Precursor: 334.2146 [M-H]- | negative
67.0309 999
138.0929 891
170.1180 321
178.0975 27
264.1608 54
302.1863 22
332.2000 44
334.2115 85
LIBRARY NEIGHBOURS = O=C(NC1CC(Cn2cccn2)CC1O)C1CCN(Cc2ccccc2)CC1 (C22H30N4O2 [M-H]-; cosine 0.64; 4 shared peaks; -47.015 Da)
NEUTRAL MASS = 335.2209
CANDIDATE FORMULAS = C18H29N3O3 (+2.9 ppm), C12H30N7O2P (+6.0 ppm), C18H32ClF2N (+8.2 ppm); 16 CHNOPSFCl formulas within 10 ppm
FORMULA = C18H29N3O3
PRECURSOR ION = C18H28N3O3-
SMILES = COC1(C(=O)NC2CC(Cn3ccnc3)CC2O)CCCCCC1
INSTRUMENT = Bruker timsTOF Pro 2
COLLISION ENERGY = 40 eV
CCS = 186.9
